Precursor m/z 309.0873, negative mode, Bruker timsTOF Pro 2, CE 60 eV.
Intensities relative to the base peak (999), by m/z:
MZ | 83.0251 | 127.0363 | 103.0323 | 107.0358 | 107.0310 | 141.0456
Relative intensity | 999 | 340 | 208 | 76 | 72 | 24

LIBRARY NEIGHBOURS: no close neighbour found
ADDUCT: [M+HCOO]-
NEUTRAL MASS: 264.0886
FORMULA: C11H12F4N2O
FRAGMENTS: 127.0363 C7H5F2-; 103.0323 C3H4FN2O-; 83.0251 C3H3N2O-
RDBE: 5
SMILES: O=C(NCCc1ccc(F)c(F)c1)NCC(F)F
